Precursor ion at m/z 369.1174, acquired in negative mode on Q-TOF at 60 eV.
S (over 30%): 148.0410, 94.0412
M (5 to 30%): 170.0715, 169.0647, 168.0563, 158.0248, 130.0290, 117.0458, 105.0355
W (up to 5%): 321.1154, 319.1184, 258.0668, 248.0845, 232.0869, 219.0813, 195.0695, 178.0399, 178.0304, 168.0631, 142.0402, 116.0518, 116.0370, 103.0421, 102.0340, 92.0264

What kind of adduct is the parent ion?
[M-H]-
Top-ranked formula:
C19H16F2N4O2
RDB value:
13
What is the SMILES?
Cc1ccc(NC(=O)c2cccc(Nc3ncccn3)c2)cc1OC(F)F
Name:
N-[3-(difluoromethoxy)-4-methylphenyl]-3-[(pyrimidin-2-yl)amino]benzamide
